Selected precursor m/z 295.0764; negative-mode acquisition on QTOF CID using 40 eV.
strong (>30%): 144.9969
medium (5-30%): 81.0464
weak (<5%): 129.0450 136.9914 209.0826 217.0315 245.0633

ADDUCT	[M-H]-
FORMULA	C13H14ClFN4O
FRAGMENTS	209.0826 C12H9N4-; 144.9969 C5H3ClFN2-; 81.0464 C4H5N2-
GROUPS	pyridine; pyrazole; aryl fluoride; aryl chloride
SMILES	Cn1nccc1C1OCCC1Nc1ncc(Cl)cc1F
NAME	5-chloro-3-fluoro-N-[(2S,3S)-2-(1-methyl-1H-pyrazol-5-yl)oxolan-3-yl]pyridin-2-amine
